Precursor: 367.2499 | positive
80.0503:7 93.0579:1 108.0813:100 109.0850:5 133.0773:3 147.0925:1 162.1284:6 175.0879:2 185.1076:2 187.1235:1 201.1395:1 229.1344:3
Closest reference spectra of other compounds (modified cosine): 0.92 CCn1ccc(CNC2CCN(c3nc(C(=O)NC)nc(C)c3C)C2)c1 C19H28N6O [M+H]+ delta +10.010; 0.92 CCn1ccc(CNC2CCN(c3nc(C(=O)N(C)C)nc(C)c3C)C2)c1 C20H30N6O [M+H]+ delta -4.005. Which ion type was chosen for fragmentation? [M+H]+. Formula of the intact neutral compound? C22H30N4O. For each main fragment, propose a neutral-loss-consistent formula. 133.0773 C8H9N2+; 108.0813 C7H10N+; 80.0503 C5H6N+. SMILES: CCn1ccc(CN(C)C(=O)C2C3CCC2(c2ccnn2C2CCC2)C3)c1. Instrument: Bruker timsTOF Pro 2. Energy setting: 40 eV. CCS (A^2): 193.5.
